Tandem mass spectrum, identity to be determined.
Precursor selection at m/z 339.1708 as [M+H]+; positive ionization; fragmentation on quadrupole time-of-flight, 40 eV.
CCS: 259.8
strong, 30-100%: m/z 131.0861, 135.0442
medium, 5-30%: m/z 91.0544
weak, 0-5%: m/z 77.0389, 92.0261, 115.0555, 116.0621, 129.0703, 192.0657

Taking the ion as [M+H]+, the neutral mass is 339.1708 - 1.0073 = 338.1635 Da.
Tolerance 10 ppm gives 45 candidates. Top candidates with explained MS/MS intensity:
C13H22N8OS -0.6 ppm, 100%
C20H22N2O3 +1.4 ppm, 100%
C17H23FN2O4 -2.0 ppm, 100%
C15H23ClN6O +4.0 ppm, 100%
The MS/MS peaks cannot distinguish C20H22N2O3 from C13H22N8OS. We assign C20H22N2O3 (+1.4 ppm error, RDBE 11).
Annotated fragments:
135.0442 C8H7O2+, loss of C12H16N2O; methylenedioxybenzyl or methoxybenzoyl
131.0861 C10H11+, loss of C10H12N2O3
116.0621 C9H8+, loss of C11H15N2O3
91.0544 C7H7+, loss of C13H16N2O3; benzyl/tropylium
77.0389 C6H5+, loss of C14H18N2O3; phenyl
Proposed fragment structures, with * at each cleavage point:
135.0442 *C(=O)c1ccccc1OC
131.0861 *C1c2ccccc2CC1C
116.0621 *C1Cc2ccccc2C1*
91.0544 *Cc1ccccc1*
The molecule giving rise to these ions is COc1ccccc1C(=O)NCC(=O)NC1c2ccccc2CC1C (C20H22N2O3).
